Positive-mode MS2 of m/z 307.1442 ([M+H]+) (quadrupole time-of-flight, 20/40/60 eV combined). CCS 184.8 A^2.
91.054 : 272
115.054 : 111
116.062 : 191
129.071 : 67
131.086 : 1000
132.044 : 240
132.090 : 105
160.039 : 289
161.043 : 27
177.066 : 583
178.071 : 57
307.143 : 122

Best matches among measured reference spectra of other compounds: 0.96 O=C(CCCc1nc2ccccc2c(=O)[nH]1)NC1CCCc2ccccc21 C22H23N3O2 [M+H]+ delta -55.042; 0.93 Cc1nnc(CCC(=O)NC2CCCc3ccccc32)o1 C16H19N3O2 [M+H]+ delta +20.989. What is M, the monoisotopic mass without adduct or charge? 306.1368. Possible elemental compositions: C19H18N2O2 (+0.3 ppm), C16H19FN2O3 (-3.4 ppm), C18H23ClO2 (-5.7 ppm); 34 CHNOPSFCl formulas within 10 ppm. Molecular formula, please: C19H18N2O2. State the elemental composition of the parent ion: C19H19N2O2+. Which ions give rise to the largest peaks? 177.066 C9H9N2O2+; 160.039 C9H6NO2+; 131.086 C10H11+. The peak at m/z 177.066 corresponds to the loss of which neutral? C10H10. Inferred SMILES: Cc1ccc2c(c1)CCC2NC(=O)c1cccc2c1CNC2=O.
